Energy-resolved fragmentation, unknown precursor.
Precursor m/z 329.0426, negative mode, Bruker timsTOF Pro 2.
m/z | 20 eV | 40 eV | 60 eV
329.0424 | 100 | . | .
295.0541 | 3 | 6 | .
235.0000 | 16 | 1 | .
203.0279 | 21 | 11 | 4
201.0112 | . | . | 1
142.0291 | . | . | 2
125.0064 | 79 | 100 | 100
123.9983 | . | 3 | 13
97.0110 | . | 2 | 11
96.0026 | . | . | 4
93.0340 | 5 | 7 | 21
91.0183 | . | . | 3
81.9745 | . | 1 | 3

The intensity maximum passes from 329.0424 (C16H13N2O2S2-) at low energy to 125.0064 (C6H5OS-) at high energy.
- Name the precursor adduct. [M-H]-
- Assign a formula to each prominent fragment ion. 235.0000 C10H7N2OS2-, 203.0279 C10H7N2OS-, 125.0064 C6H5OS-, 123.9983 C6H4OS-, 97.0110 C5H5S-, 93.0340 C6H5O-
- Composition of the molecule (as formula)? C16H14N2O2S2
- Canonical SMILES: Cc1sc2nc(C3CSc4ccccc4O3)[nH]c(=O)c2c1C
- Identified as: 2-(2,3-dihydro-1,4-benzoxathiin-2-yl)-5,6-dimethyl-3H,4H-thieno[2,3-d]pyrimidin-4-one
